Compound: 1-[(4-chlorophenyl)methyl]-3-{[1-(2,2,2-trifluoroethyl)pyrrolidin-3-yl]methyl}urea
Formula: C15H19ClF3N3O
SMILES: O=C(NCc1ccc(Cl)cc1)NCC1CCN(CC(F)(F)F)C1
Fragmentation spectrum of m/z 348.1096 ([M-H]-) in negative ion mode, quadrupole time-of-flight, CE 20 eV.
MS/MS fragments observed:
high (> 30 %)	328.1029 348.1105
mid (5–30 %)	140.0261 162.0071
low (≤ 5 %)	92.0509
